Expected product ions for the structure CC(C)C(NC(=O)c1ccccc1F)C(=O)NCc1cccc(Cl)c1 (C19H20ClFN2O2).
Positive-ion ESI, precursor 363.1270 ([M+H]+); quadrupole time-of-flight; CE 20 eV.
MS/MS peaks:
194.098 <100>
223.098 <22>
123.026 <17>
222.092 <15>
197.140 <10>
81.047 <10>
236.078 <10>
142.042 <8>
121.990 <7>
151.089 <2>
